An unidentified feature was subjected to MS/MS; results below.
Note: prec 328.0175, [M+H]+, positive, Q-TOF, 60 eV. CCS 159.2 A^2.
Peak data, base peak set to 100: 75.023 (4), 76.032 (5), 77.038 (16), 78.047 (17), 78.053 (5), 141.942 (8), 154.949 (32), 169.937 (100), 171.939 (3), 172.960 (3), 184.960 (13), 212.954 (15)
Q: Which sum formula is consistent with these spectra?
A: C13H14BrNO4
Q: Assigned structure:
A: COc1ccc(Br)c(C(=O)N(CC(=O)O)C2CC2)c1
Q: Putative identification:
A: 2-[1-(2-bromo-5-methoxyphenyl)-N-cyclopropylformamido]acetic acid
